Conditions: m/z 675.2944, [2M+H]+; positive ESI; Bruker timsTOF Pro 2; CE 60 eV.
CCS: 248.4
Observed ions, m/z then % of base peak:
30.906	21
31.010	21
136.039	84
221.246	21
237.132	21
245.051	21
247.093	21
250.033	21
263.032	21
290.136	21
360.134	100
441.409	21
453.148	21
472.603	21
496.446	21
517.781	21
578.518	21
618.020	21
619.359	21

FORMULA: C19H19N3O3
PRECURSOR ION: C38H39N6O6+
FRAGMENTS: 136.039 C7H6NO2+
SMILES: COc1ccc(C(=O)N2CCCCC2c2nc3ccccc3o2)cn1
